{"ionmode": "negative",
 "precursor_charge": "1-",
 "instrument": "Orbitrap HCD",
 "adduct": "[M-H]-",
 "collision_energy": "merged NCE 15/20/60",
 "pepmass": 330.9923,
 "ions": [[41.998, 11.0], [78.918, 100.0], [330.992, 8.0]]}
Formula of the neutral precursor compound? C11H13BrN2O5
Loss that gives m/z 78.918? C11H12N2O5
Peaks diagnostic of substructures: 78.918 = bromide, 41.998 = cyanate
What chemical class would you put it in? Nucleosides, nucleotides, and analogues > Pyrimidine nucleosides > Pyrimidine 2-deoxyribonucleosides
Structure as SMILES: O=c1[nH]c(=O)n(C2CC(O)C(CO)O2)cc1C=CBr
Name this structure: Brivudine
